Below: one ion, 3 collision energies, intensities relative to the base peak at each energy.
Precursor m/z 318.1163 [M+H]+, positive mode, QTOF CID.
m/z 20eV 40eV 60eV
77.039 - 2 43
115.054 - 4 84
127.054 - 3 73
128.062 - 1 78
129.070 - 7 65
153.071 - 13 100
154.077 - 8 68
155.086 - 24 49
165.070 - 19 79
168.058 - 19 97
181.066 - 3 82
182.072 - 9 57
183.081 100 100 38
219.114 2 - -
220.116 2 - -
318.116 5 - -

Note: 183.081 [C13H11O+] is the top peak at low CE, replaced by 153.071 [C12H9+] once the energy is high.
- Determine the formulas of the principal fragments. 183.081 C13H11O+; 182.072 C13H10O+; 181.066 C13H9O+; 168.058 C12H8O+; 165.070 C13H9+; 155.086 C12H11+; 154.077 C12H10+; 153.071 C12H9+
- Composition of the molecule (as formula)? C17H19NO3S
- Structure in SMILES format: O=S1(=O)CCC(NCc2cccc(Oc3ccccc3)c2)C1
- Exam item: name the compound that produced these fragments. 3-{[(3-phenoxyphenyl)methyl]amino}-1lambda6-thiolane-1,1-dione
